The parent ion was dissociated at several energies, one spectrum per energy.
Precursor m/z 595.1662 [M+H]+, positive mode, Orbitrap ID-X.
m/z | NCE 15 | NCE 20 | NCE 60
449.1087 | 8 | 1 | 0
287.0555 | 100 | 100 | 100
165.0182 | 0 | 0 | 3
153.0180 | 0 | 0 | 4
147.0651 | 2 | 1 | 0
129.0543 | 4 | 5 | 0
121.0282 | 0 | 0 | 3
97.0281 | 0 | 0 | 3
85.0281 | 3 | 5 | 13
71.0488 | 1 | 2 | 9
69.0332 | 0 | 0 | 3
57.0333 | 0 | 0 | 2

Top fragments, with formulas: 287.0555 C15H11O6+, 85.0281 C4H5O2+
Which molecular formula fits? C27H30O15
Assigned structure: CC1OC(OC2C(Oc3cc(O)c4c(=O)c(O)c(-c5ccc(O)cc5)oc4c3)OC(CO)C(O)C2O)C(O)C(O)C1O
Chemical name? kaempferol-7-O-hexosyl(1-2)deoxyhexoside
